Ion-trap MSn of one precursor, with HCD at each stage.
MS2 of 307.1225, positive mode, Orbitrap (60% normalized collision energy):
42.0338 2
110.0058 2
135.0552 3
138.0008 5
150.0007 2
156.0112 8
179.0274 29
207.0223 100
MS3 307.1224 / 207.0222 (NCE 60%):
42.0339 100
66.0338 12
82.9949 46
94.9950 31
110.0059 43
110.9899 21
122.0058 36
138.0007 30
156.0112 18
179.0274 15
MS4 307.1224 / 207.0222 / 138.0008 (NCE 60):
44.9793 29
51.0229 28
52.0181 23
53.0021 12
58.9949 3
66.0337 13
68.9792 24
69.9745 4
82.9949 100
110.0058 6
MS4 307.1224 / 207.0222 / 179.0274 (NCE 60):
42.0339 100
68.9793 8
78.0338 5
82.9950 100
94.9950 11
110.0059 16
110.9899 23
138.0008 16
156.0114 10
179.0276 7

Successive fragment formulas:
C14H19N4O2S+, minus C5H12N2 gives C9H7N2O2S+, minus CO gives C8H7N2OS+
{"adduct": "[M+H]+", "formula": "C14H18N4O2S", "smiles": "Cc1c(C(=O)N2CCN(C)CC2)sc2ncn(C)c(=O)c12"}
